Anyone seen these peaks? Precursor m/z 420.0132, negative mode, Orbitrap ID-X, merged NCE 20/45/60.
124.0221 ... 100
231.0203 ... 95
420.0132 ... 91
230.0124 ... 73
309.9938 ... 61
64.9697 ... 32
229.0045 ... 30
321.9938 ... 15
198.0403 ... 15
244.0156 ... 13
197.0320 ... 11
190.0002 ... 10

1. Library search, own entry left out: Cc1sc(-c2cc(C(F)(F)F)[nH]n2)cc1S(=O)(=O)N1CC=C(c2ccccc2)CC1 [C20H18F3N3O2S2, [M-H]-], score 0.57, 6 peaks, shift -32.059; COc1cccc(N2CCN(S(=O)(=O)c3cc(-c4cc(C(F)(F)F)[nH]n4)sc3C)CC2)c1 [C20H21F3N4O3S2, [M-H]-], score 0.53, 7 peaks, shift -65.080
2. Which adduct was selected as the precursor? [M-H]-
3. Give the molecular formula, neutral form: C15H14F3N3O2S3
4. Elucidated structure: Cc1sc(-c2cc(C(F)(F)F)[nH]n2)cc1S(=O)(=O)NCCc1cccs1
5. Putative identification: 2-METHYL-N-[2-(THIOPHEN-2-YL)ETHYL]-5-[5-(TRIFLUOROMETHYL)-1H-PYRAZOL-3-YL]THIOPHENE-3-SULFONAMIDE
